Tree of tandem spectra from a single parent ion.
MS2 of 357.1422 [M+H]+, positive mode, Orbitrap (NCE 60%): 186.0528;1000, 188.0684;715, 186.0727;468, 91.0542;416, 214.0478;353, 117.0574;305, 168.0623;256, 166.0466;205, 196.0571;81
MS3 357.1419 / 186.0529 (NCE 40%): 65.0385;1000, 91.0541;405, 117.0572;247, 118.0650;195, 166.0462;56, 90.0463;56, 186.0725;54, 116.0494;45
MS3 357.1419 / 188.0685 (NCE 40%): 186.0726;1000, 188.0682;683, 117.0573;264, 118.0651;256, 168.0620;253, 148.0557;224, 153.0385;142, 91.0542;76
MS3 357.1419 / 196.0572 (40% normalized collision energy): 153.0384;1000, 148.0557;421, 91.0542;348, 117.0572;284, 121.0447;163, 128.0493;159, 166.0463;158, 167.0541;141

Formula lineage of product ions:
C17H20F3N2O3+, minus C8H13NO3 gives C9H7F3N+
C17H20F3N2O3+, minus C8H11NO3 gives C9H9F3N+
C17H20F3N2O3+, minus C7H12FNO2 gives C10H8F2NO+
{"formula": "C17H19F3N2O3", "smiles": "C1CC1c1cc(C(=O)N2CCCC(CC(=O)O)C2)cc(C(F)(F)F)n1"}
